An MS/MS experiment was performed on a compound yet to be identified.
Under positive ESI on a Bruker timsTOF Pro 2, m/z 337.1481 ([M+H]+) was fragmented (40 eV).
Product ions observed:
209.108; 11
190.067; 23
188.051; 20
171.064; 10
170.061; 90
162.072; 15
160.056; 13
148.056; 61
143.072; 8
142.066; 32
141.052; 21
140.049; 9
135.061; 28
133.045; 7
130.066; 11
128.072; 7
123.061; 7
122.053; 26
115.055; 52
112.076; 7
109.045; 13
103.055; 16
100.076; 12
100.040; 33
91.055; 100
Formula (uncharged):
C16H18F2N4O2
Give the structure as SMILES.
C1C(OC)CCN1C(=O)c1cn(CC(F)(F)c2ccccc2)nn1
